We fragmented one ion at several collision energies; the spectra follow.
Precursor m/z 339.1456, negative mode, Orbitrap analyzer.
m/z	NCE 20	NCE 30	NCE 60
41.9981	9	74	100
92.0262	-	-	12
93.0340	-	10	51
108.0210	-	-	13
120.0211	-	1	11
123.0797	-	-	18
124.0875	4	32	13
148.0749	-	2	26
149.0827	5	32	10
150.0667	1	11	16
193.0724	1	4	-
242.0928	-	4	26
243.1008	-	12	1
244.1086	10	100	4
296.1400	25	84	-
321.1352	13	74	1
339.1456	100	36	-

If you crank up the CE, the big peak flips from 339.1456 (C18H19N4O3-) to 41.9981 (CNO-).
What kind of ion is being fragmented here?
[M-H]-
Fragment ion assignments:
321.1352 C18H17N4O2-; 296.1400 C17H18N3O2-; 244.1086 C13H14N3O2-; 242.0928 C13H12N3O2-; 150.0667 C7H8N3O-; 149.0827 C7H9N4-; 148.0749 C7H8N4-; 124.0875 C6H10N3-
Which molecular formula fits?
C18H20N4O3
Predicted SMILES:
C#CCCOc1ccc(C(=O)Nc2c(C(N)=O)n[nH]c2C(C)C)cc1
